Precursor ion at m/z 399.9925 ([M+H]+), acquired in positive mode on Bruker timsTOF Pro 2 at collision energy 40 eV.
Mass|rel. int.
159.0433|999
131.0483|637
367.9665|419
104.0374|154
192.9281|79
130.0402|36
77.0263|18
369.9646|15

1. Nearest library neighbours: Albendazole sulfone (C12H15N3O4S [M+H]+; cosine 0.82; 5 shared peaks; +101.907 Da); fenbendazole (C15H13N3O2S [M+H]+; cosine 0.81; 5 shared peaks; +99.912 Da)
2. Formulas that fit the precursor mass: C12H6ClN5O9 (-0.5 ppm), C15H11Cl2N3O4S (+1.2 ppm), C9H15ClFNO9S2 (-2.1 ppm), C9H13Cl2F2N3O6S (-4.5 ppm), C12H8F3NO9S (-4.9 ppm); 195 CHNOPSFCl formulas within 10 ppm
3. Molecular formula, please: C15H11Cl2N3O4S
4. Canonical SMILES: COC(=O)c1n[nH]c2ccc(NS(=O)(=O)c3ccc(Cl)c(Cl)c3)cc12
